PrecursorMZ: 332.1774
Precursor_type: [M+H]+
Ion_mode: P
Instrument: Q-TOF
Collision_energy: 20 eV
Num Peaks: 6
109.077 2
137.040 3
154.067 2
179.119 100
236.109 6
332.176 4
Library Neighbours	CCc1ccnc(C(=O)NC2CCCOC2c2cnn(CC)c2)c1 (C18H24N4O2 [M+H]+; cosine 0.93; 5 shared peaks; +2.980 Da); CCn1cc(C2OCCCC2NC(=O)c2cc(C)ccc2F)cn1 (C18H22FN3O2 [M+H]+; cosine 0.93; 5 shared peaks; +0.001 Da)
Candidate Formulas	C18H22FN3O2 (+1.6 ppm), C14H28ClF2NO3 (-7.4 ppm), C14H18FN9 (+9.7 ppm); 34 CHNOPSFCl formulas within 10 ppm
Formula	C18H22FN3O2
Smiles	CCn1cc(C2OCCCC2NC(=O)c2cccc(C)c2F)cn1
Name	N-[(2R,3S)-2-(1-ethyl-1H-pyrazol-4-yl)oxan-3-yl]-2-fluoro-3-methylbenzamide
